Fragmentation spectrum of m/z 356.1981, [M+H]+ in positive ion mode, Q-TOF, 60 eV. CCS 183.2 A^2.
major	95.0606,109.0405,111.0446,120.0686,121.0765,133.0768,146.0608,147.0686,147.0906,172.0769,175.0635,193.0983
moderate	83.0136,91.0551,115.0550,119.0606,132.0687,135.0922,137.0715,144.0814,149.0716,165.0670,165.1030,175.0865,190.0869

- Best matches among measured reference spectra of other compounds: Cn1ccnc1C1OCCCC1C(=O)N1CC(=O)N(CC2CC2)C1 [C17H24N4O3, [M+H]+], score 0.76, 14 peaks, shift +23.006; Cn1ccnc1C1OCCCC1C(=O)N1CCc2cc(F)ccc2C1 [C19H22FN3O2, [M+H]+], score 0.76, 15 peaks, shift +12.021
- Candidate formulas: C20H25N3O3 (+3.5 ppm), C15H26ClN7O (+5.9 ppm), C13H22FN9O2 (+7.8 ppm), C20H28ClF2N (+8.4 ppm), C14H30ClN3O5 (+9.6 ppm); 42 CHNOPSFCl formulas within 10 ppm
- What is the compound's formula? C20H25N3O3
- Parent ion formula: C20H26N3O3+
- Fragment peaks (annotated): 175.0635 C10H9NO2+; 147.0906 C9H11N2+; 111.0446 C6H7O2+
- In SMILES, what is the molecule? COc1cccc2c1CCN(C(=O)C1CCCOC1c1nccn1C)C2
